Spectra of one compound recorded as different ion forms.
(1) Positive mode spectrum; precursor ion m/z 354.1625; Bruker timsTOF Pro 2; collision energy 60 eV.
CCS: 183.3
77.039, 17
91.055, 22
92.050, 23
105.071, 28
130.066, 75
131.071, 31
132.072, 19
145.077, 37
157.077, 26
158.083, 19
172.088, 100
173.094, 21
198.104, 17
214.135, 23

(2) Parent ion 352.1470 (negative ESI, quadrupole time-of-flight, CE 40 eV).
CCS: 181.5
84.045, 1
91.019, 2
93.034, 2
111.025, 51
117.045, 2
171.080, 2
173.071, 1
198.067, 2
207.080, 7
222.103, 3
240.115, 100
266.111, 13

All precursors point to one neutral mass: 353.1552 from 354.1625 as [M+H]+; 353.1543 from 352.1470 as [M-H]-.
Which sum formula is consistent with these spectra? C20H20FN3O2. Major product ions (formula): from the [M-H]- precursor, 240.115 C14H14N3O-, 222.103 C14H12N3-, 111.025 C6H4FO-. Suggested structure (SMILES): Cc1cnn(-c2ccccc2)c1NC(=O)C(C)(C)Oc1ccc(F)cc1.
